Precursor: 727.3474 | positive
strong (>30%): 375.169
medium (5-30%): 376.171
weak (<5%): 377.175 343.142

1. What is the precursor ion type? [2M+Na]+
2. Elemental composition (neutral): C21H24N2O3
3. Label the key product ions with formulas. 375.169 C21H24N2NaO3+
4. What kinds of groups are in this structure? amide, lactam, methoxy, benzene ring
5. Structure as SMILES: COC(C(=O)Nc1cccc(CN2CCCCC2=O)c1)c1ccccc1
6. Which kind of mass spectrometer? Bruker timsTOF Pro 2
7. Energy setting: 20/40/60 eV combined
8. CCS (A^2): 262.4
